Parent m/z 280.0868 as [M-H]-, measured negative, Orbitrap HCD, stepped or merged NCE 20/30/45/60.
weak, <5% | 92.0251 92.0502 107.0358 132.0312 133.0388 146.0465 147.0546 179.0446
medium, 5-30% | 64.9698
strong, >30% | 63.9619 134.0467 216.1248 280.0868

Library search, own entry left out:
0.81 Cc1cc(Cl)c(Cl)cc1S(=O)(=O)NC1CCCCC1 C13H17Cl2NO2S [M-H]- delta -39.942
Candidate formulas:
C11H15N5O2S (-2.0 ppm), C10H19NO6S (+2.7 ppm), C9H9F2N9 (-2.9 ppm), C13H16ClN3O2 (+3.5 ppm), C11H12F5N3 (-3.8 ppm); 13 CHNOPSFCl formulas within 5 ppm
Neutral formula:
C11H15N5O2S
Assigned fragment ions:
216.1248 C11H14N5-; 134.0467 C5H4N5-; 133.0388 C5H3N5-; 64.9698 HO2S-; 63.9619 O2S-
In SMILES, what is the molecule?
O=S1(=O)CCC(CNc2ncnc3[nH]ncc23)CC1
